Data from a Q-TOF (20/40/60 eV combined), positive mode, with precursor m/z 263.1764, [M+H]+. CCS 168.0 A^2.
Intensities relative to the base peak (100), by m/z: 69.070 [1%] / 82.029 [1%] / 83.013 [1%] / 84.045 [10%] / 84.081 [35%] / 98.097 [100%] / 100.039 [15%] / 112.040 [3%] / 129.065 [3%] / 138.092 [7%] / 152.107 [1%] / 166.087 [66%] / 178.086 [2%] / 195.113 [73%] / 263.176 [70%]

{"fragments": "195.113 C10H15N2O2+, 166.087 C9H12NO2+, 98.097 C6H12N+", "formula": "C15H22N2O2", "smiles": "O=C(C1CC(=O)N(C2CCCC2)C1)N1CC2(CC2)C1"}
